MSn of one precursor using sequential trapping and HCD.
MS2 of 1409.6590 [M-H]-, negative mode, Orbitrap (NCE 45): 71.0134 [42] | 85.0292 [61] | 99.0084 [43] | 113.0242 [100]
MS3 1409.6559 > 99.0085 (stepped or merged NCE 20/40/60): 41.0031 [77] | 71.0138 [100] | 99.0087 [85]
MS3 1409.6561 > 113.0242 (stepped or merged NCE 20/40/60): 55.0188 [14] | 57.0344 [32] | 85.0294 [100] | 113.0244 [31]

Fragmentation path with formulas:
C66H105O32- -(C62H102O29)-> C4H3O3-
C66H105O32- -(C61H100O29)-> C5H5O3-
Formula: C66H106O32
Class: Prenol lipids / Terpene glycosides
Smiles: CC1OC(OC2C(C)OC(OC3C(OC(=O)C45CCC(C)(C)CC4C4=CCC6C7(C)CCC(OC8OC(C(=O)O)C(O)C(O)C8OC8OC(CO)C(O)C(OC9OC(C)C(O)C(O)C9O)C8O)C(C)(CO)C7CCC6(C)C4(C)CC5)OC(CO)C(O)C3O)C(O)C2O)C(O)C(O)C1O
